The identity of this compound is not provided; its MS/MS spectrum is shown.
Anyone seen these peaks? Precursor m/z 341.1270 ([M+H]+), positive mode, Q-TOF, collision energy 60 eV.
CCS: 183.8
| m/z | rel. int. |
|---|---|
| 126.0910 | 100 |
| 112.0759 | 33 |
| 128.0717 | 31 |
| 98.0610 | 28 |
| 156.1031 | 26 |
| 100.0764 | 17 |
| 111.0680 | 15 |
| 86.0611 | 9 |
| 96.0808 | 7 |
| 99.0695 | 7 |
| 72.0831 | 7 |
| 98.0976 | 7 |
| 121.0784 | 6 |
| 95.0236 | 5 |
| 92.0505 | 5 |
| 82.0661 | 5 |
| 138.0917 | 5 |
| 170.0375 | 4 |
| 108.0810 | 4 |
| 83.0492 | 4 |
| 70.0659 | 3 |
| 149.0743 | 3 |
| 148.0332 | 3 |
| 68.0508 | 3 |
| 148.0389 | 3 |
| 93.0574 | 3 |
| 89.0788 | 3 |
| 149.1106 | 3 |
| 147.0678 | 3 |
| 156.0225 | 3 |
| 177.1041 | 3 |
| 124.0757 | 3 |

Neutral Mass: 340.1190
Precursor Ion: C16H22ClN2O4+
Fragments: 156.1031 C8H14NO2+; 128.0717 C6H10NO2+; 126.0910 C7H12NO+; 112.0759 C6H10NO+; 98.0610 C5H8NO+
Diagnostic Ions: 100.0764 = methylene-morpholinium
Formula: C16H21ClN2O4
Rdbe: 7
Groups: amide; methoxy; tertiary amine; benzene ring; morpholine; aryl chloride
Smiles: c1(NC(=O)CN2CCOC3COCCC32)ccc(OC)c(Cl)c1
